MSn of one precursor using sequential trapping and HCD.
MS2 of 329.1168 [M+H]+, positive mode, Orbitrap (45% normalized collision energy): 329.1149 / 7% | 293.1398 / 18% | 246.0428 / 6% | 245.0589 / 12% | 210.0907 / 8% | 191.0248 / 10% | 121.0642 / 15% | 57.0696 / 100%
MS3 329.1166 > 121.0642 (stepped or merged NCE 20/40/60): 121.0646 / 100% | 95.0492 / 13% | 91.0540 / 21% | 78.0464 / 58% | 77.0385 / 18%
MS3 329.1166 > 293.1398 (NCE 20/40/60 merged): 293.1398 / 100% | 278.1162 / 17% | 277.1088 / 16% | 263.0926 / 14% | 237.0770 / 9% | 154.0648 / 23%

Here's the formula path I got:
C17H18ClN4O+ -(ClH)-> C17H17N4O+
1. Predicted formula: C17H17ClN4O
2. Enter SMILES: CC(C)(C)C(=O)Nc1cc2nn(-c3ccccc3)nc2cc1Cl
